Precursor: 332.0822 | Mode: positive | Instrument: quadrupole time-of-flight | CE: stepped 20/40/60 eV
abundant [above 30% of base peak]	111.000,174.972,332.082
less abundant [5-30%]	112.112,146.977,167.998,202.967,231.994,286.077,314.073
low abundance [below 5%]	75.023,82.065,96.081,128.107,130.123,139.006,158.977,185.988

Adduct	[M+H]+
Formula	C15H19Cl2NO3
Smiles	CCC1(O)CCN(C(C(=O)O)c2ccc(Cl)c(Cl)c2)CC1
